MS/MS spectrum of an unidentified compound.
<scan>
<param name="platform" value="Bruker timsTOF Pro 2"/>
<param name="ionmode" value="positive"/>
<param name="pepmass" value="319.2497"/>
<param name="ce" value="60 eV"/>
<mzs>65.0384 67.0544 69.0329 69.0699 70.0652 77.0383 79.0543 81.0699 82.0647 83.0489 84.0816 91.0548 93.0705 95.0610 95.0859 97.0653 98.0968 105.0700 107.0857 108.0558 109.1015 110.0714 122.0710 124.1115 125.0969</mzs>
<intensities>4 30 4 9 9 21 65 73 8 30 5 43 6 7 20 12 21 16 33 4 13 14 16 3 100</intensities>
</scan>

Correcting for [M+H]+, the parent compound comes out at 319.2497 - 1.0073 = 318.2424 Da.
With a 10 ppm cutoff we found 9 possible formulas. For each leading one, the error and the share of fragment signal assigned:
C18H30N4O +1.5 ppm, 66%
C16H35N2O2P -3.7 ppm, 42%
C11H27FN10 +6.3 ppm, 59%
Of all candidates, C18H30N4O explains the product ions best (+1.5 ppm, RDBE 6).
The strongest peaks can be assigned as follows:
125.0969 C8H13O+, loss of C10H18N4
107.0857 C8H11+, loss of C10H20N4O
91.0548 C7H7+, loss of C11H24N4O
83.0489 C5H7O+, loss of C13H24N4
81.0699 C6H9+, loss of C12H22N4O
79.0543 C6H7+, loss of C12H24N4O
67.0544 C5H7+, loss of C13H24N4O
Cleaved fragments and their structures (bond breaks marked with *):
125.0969 *CC1CCOC(CC)C1
83.0489 *C1CCOC(*)C1
The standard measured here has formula C18H30N4O and structure CCC1CC(CN2CCC(N(C)c3cccnn3)CC2)CCO1.
